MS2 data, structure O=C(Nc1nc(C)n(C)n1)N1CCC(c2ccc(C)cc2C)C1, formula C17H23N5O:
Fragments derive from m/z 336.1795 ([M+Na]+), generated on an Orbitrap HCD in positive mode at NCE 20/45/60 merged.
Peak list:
336.1794 <1000>
161.0430 <199>
258.1118 <95>
121.0280 <70>
198.1246 <59>
188.1430 <42>
138.0914 <28>
119.0854 <23>
